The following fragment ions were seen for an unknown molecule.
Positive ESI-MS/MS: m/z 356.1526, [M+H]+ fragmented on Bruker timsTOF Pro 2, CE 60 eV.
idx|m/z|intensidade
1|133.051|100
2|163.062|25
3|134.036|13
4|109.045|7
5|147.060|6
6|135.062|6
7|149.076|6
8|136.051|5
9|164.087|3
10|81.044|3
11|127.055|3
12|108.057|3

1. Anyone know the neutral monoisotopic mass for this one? 355.1445
2. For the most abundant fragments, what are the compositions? 147.060 C10H8F+, 133.051 C6H5N4+, 109.045 C7H6F+
3. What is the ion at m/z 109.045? C7H6F+
4. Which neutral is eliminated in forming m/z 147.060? C8H11N5O2
5. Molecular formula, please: C18H18FN5O2
6. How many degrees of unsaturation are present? 12
7. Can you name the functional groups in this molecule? amide, benzene ring, pyrazole, pyrimidine, aryl fluoride
8. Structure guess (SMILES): CC1c2c(F)cccc2CCN1C(=O)Cn1cnc2c(cnn2C)c1=O
